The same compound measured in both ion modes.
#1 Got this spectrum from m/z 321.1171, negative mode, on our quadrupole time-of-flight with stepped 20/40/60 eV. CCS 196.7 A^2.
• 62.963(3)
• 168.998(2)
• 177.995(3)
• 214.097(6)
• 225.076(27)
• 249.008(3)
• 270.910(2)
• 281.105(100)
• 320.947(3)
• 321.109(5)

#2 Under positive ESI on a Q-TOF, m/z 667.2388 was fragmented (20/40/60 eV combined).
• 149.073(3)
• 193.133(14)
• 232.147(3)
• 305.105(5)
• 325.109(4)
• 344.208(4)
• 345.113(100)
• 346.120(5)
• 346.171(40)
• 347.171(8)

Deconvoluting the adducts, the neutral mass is 322.1244 from 321.1171 as [M-H]-; 322.1248 from 667.2388 as [2M+Na]+.
Give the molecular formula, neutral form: C15H16F2N4O2
Annotated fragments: from the [2M+Na]+ precursor, 345.113 C15H16F2N4NaO2+
Please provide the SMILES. CCC(=O)Nc1cccc(C(=O)Nc2c(C(F)F)n[nH]c2C)c1
